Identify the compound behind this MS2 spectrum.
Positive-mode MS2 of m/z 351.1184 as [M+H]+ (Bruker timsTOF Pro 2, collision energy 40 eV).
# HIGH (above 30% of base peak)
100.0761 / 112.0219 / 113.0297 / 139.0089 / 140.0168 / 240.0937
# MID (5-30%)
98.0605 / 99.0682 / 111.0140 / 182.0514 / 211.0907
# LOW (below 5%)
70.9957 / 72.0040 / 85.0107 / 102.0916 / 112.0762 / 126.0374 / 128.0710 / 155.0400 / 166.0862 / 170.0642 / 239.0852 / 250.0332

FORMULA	C17H19FN2O3S
SMILES	Cc1nc(COc2ccc(F)cc2)sc1C(=O)N1CCOC(C)C1
NAME	4-{2-[(4-fluorophenoxy)methyl]-4-methyl-1,3-thiazole-5-carbonyl}-2-methylmorpholine
